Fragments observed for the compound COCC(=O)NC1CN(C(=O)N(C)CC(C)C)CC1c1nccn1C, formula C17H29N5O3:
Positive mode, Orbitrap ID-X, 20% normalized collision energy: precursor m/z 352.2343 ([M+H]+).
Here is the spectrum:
150.1026[2][C8H12N3+]  221.1397[6][C11H17N4O+]  222.1236[3][C11H16N3O2+]  265.1294[48][C12H17N4O3+]  274.1554[7]  352.2338[100][C17H30N5O3+]
